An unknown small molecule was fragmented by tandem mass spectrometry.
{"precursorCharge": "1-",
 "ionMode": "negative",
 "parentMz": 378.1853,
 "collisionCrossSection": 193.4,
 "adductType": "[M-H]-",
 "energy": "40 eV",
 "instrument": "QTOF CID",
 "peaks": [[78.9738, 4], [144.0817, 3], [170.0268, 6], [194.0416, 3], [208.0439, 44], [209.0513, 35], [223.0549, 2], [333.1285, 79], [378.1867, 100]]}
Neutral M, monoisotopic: 379.1930
Annotate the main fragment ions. 333.1285 C17H21N2O3S-; 209.0513 C10H11NO2S-; 208.0439 C10H10NO2S-
Annotated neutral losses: C2H7N (dimethylamine or ethylamine) to 333.1285
Proposed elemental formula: C19H29N3O3S
Q: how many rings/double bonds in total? 7
Proposed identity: N,N-dimethyl-3-[(7-sulfamoyl-1,2,3,4-tetrahydronaphthalen-1-yl)amino]cyclohexane-1-carboxamide
Canonical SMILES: CN(C)C(=O)C1CCCC(NC2CCCc3ccc(S(N)(=O)=O)cc32)C1
